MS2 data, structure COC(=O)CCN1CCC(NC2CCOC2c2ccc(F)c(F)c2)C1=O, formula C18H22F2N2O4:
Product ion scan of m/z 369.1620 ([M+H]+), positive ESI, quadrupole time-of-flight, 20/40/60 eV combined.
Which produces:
(84.0441 0.150) = C4H6NO+
(85.0758 0.066) = C4H9N2+
(116.0707 0.259) = C5H10NO2+
(127.0357 1.000) = C7H5F2+
(141.0155 0.123) = C7H3F2O+
(153.0518 0.101) = C9H7F2+
(155.0796 0.265)
(165.0510 0.063) = C10H7F2+
(168.0625 0.063) = C9H8F2N+
(169.0699 0.070) = C9H9F2N+
(181.0696 0.078) = C10H9F2N+
(183.0621 0.276) = C10H9F2O+
(187.1081 0.327) = C8H15N2O3+
(196.0933 0.093) = C11H12F2N+
(208.0935 0.072) = C12H12F2N+
(220.0929 0.079) = C13H12F2N+
(237.1203 0.084) = C13H15F2N2+
(339.1516 0.387) = C17H21F2N2O3+
(351.1518 0.411) = C18H21F2N2O3+
(369.1624 0.284) = C18H23F2N2O4+
